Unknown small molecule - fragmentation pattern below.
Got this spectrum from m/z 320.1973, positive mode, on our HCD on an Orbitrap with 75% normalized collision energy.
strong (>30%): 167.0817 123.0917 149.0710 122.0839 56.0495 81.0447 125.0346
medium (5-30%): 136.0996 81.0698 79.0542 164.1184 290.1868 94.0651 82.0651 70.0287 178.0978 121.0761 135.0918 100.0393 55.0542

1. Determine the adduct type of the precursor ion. [M+H]+
2. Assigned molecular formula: C17H25N3O3
3. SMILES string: O=C(c1cnc2n1CCCC2)N1CCOC2(CCOCC2)CC1
